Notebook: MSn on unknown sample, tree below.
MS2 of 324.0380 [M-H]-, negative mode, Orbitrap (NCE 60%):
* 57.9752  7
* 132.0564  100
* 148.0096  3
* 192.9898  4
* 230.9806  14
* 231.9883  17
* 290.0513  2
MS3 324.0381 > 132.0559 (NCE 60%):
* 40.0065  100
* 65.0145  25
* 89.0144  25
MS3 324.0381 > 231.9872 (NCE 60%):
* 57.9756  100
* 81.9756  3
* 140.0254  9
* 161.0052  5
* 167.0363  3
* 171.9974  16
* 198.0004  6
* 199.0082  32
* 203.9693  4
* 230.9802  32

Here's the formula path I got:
C15H10N5S2- -(C6H6N)-> C9H4N4S2-
{"formula": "C15H11N5S2", "smiles": "Cc1ccncc1Nc1nc(-c2ccc3nsnc3c2)cs1"}
